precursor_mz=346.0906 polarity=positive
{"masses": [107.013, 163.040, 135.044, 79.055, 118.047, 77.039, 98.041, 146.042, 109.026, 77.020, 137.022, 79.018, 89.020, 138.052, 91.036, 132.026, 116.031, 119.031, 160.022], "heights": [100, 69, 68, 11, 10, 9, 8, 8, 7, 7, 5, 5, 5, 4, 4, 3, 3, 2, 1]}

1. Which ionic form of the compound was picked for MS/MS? [M+H]+
2. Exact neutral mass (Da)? 345.0824
3. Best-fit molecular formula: C15H14F3NO5
4. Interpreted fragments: 163.040 C9H7O3+, 135.044 C8H7O2+, 118.047 C5H6F2N+, 107.013 C6H3O2+, 79.055 C6H7+
5. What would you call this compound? 1-(2,3-dihydro-1,4-benzodioxine-6-carbonyl)-3-(trifluoromethyl)pyrrolidine-3-carboxylic acid
6. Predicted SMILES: O=C(c1ccc2c(c1)OCCO2)N1CCC(C(=O)O)(C(F)(F)F)C1
7. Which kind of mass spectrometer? Bruker timsTOF Pro 2
8. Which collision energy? 60 eV
9. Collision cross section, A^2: 172.5
